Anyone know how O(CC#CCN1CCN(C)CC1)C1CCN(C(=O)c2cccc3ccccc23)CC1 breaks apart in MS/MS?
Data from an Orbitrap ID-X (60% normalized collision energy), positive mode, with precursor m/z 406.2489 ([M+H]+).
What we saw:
155.049:1.00 C11H7O+
70.065:0.16 C4H8N+
58.065:0.07 C3H8N+
145.065:0.06 C10H9O+
113.107:0.06 C6H13N2+
91.054:0.05 C7H7+
98.084:0.03 C5H10N2+
